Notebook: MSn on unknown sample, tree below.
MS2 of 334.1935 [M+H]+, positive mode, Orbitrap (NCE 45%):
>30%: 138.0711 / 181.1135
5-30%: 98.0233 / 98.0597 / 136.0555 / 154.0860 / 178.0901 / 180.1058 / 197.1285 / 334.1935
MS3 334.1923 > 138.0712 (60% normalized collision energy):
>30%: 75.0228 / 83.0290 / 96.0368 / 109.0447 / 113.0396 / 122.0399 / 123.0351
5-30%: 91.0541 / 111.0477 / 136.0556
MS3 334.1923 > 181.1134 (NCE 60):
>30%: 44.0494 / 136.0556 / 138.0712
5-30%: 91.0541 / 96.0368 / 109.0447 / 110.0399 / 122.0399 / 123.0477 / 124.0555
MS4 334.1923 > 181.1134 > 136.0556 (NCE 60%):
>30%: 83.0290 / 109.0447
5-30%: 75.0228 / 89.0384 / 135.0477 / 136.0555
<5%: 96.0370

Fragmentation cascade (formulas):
C18H25FN3O2+ -(C10H16N2O2)-> C8H9FN+
C18H25FN3O2+ -(C8H11NO2)-> C10H14FN2+ -(C2H7N)-> C8H7FN+
Top-ranked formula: C18H24FN3O2. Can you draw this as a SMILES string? CC(C)CN1C(=O)CC(N2CCN(c3ccc(F)cc3)CC2)C1=O.
